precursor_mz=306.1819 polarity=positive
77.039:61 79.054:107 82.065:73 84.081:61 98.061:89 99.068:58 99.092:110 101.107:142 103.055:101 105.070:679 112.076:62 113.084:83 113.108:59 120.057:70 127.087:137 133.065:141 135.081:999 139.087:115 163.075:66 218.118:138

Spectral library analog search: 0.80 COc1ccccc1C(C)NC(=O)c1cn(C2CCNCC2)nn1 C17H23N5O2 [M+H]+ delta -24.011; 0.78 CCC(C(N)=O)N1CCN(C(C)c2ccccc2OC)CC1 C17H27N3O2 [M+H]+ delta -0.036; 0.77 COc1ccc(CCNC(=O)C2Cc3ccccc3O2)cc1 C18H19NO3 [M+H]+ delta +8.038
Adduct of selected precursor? [M+H]+
Candidate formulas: C9H23N9OS (0.0 ppm), C16H23N3O3 (+2.2 ppm), C15H28ClNO3 (-3.8 ppm), C16H23F4N (-6.7 ppm); 15 CHNOPSFCl formulas within 10 ppm
What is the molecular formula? C16H23N3O3
What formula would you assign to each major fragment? 135.081 C9H11O+; 105.070 C8H9+; 101.107 C5H13N2+
Canonical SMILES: CCc1ccccc1OCC(=O)N1CCCN(C(N)=O)CC1
Instrument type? Bruker timsTOF Pro 2
Collision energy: 40 eV
Collision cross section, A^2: 171.6
